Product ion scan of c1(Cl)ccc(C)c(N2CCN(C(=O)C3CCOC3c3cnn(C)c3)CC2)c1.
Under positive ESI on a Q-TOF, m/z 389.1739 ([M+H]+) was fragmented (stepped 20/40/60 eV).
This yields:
MID-SIZE PEAKS [5 to 30%]: m/z 95.0608, 168.0577, 181.0975, 208.0767, 209.0842, 389.1747
BIG PEAKS [over 30%]: m/z 237.0794, 307.1211
Ion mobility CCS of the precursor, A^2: 195.6
